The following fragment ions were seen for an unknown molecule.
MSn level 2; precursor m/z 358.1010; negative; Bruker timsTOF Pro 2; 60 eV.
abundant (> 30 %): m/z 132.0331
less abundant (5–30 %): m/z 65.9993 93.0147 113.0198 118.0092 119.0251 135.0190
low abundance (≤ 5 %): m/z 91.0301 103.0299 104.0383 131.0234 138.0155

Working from [M-H]-: M = 358.1010 + 1.0073 = 359.1083 Da.
Formula: C18H15F2N3O3, +0.4 ppm, RDBE 12 (one of 92 candidates at 10 ppm).
Given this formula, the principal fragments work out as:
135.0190 C6H3N2O2-, loss of C12H11F2NO
119.0251 C6H3N2O-, loss of C12H11F2NO2
113.0198 C6H3F2-, loss of C12H11N3O3
104.0383 C6H4N2-, loss of C12H10F2NO3
93.0147 C6H2F-, loss of C12H12FN3O3
91.0301 C5H3N2-, loss of C13H11F2NO3
Possible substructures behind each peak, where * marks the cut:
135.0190 *Oc1ccc(NC(*)=O)cn1
119.0251 *C(=O)Nc1ccc(*)nc1
113.0198 *c1c(F)cccc1F
91.0301 *Nc1ccc(*)nc1
Output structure CC(C)Oc1ccc(NC(=O)c2cc(-c3c(F)cccc3F)no2)cn1, formula C18H15F2N3O3.
